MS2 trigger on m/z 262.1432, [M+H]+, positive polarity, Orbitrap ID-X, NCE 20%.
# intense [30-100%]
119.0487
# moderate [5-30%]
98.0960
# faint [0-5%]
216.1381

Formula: C15H19NO3
Rdbe: 7
Groups: carboxylic acid; amide; benzene ring
Smiles: Cc1ccccc1C(=O)NC1(C(=O)O)CCCCC1
